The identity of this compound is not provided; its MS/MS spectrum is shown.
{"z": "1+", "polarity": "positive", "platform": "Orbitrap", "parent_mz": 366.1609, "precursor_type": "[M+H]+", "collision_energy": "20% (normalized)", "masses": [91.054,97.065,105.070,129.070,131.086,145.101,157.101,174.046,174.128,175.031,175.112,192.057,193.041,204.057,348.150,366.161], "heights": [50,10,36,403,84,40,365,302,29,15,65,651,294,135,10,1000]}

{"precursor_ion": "C21H21FN3O2+", "fragments": "204.057 C10H7FN3O+; 192.057 C9H7FN3O+; 175.112 C12H15O+; 174.046 C9H5FN3+; 157.101 C12H13+; 131.086 C10H11+; 129.070 C10H9+; 91.054 C7H7+", "formula": "C21H20FN3O2", "smiles": "O=C(NCC1(c2ccccc2)CCOCC1)c1cc(F)cc2nccnc12"}
